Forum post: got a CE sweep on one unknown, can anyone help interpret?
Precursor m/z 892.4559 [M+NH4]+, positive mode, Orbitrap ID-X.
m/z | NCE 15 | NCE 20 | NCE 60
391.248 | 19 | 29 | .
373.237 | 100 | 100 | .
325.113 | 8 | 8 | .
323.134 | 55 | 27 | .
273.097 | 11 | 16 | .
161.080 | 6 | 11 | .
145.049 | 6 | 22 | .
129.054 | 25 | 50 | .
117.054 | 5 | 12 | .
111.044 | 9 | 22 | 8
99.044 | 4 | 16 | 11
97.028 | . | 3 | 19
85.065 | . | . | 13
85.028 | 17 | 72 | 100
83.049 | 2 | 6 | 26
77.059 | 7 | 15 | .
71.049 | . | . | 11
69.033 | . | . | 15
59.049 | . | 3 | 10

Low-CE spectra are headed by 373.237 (C23H33O4+); high-CE spectra are headed by 85.028 (C4H5O2+).
formula: C42H66O19
smiles: COC1C(O)C(OC2CCC3(C)C(CCC45CCC6C7(COC(=O)C7)OC4(O)C6(C)CCC35)C2)OC(C)C1OC1OC(CO)C(OC2OC(CO)C(O)C(O)C2O)C(O)C1O
